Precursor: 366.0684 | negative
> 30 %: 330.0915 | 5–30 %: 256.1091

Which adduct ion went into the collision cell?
[M+Cl]-
What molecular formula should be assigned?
C16H17N3O3S
Which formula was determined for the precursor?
C16H17ClN3O3S-
Deduced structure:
COC(=O)c1cccc(NC(=O)CSc2cc(C)nc(C)n2)c1
MS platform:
Orbitrap ID-X
Energy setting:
15% (normalized)
